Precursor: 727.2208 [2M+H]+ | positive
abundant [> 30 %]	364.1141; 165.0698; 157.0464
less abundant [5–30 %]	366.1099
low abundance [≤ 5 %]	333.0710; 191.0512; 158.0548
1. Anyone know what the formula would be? C14H19F2N3O4S
2. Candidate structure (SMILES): CNS(=O)(=O)C1CCN(C(=O)NCc2ccc(OC(F)F)cc2)C1
3. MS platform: Bruker timsTOF Pro 2
4. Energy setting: 20/40/60 eV combined
5. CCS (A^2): 247.5
